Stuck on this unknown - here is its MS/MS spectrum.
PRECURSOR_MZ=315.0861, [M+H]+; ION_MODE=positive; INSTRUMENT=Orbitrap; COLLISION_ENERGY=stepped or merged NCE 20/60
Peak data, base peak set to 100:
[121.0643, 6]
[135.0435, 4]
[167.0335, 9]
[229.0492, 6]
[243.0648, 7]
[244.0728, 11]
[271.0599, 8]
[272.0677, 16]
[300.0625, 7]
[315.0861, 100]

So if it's [M+H]+, the molecule itself is 315.0861 - 1.0073 = 314.0788 Da.
There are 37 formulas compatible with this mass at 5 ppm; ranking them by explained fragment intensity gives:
C15H16F2O3S 0.0 ppm, 100%
C17H14O6 -0.7 ppm, 100%
C12H15ClN4O4 +2.0 ppm, 90%
C11H15N4O5P +2.6 ppm, 90%
C10H11FN6O5 +4.2 ppm, 90%
Equal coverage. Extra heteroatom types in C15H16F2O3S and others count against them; C17H14O6 stands (-0.7 ppm, RDBE 11).
Fragments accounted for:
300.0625 C16H12O6+, loss of a methyl radical (CH3)
272.0677 C15H12O5+, loss of C2H3O
271.0599 C15H11O5+, loss of C2H4O
243.0648 C14H11O4+, loss of C3H4O2
167.0335 C8H7O4+, loss of C9H8O2
135.0435 C8H7O2+, loss of C9H8O4
Assigned: Kaempferol-7,4'-dimethyl ether / C17H14O6 / COc1cc(O)c2c(=O)c(O)c(-c3ccc(OC)cc3)oc2c1
Compound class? Phenylpropanoids and polyketides / Flavonoids
